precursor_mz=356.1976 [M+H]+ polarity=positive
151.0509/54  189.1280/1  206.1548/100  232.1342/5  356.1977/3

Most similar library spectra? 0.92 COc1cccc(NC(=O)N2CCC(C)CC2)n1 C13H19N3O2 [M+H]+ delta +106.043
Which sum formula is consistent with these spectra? C20H25N3O3
Major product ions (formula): 232.1342 C14H18NO2+, 206.1548 C13H20NO+, 151.0509 C7H7N2O2+
To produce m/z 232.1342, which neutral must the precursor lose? C6H8N2O
Predicted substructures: methoxy, urea, benzene ring, pyridine, piperidine
What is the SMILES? COc1cccc(CC2CCN(C(=O)Nc3cccn(C)c3=O)CC2)c1
Instrument: Bruker timsTOF Pro 2
CE: 20 eV
Collision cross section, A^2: 194.3
